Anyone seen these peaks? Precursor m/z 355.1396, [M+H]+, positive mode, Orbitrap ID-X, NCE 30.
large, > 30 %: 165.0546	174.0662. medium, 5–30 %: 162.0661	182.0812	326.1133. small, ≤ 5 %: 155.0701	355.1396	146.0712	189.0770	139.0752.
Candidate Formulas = C13H19ClN8O2 (+1.1 ppm), C18H18N4O4 (-1.4 ppm), C10H20ClFN8O3 (-2.2 ppm), C11H20F6N4S (+2.9 ppm), C11H18N10O2S (-3.3 ppm); 40 CHNOPSFCl formulas within 5 ppm
Formula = C18H18N4O4
Precursor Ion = C18H19N4O4+
Smiles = COc1cc(OC)cc(C(=O)N2CCc3nc4cc[nH]n4c(=O)c3C2)c1
